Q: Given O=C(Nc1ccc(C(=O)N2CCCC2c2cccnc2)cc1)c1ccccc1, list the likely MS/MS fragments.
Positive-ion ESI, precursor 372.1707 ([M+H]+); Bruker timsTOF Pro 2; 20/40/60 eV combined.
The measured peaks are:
mass/charge = 372.172 354.161 224.071 149.108 147.092 121.029 105.034 77.039
rel_int = 1000 130 435 95 54 248 915 191
CCS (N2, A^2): 188.5
